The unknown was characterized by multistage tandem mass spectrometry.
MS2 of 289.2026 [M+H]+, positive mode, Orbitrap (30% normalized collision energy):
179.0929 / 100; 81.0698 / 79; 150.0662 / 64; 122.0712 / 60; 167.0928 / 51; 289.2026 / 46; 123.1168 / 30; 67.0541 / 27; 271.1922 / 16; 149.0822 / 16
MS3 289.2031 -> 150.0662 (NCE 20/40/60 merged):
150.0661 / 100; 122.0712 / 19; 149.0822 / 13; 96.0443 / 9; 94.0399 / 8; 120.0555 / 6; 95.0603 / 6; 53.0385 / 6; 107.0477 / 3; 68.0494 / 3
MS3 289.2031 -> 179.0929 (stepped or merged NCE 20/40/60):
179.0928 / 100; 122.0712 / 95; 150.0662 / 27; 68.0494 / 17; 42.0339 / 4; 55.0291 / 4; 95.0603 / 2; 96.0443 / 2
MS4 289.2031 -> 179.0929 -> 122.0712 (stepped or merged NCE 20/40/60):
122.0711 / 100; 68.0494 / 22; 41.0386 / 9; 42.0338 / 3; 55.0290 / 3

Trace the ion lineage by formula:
C16H25N4O+ -(C9H17N)-> C7H8N3O+
C16H25N4O+ -(C8H14)-> C8H11N4O+ -(C2H3NO)-> C6H8N3+
FORMULA	C16H24N4O
SMILES	O=C(NC1CC1C1CCCCC1)C1CCCn2ncnc21
